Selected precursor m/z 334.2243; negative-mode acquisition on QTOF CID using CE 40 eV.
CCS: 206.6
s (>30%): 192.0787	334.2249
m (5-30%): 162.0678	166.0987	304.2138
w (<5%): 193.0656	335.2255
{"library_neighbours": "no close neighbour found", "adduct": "[M-H]-", "formula": "C17H29N5O2", "neutral_losses": "CH2O (formaldehyde) to 304.2138", "smiles": "CC(C)C1CN(C)CCN1C(=O)Cc1nnc(C2CCOCC2)[nH]1"}
